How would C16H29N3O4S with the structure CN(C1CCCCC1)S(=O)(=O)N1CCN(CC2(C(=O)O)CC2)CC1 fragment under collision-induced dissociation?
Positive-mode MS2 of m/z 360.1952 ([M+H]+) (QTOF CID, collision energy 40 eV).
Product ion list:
85.0764 [25]
99.0448 [36]
99.0924 [37]
139.1240 [18]
142.0873 [22]
149.0389 [74]
167.1188 [17]
179.0493 [19]
183.1136 [16]
185.1293 [100]
192.0807 [14]
247.0749 [22]
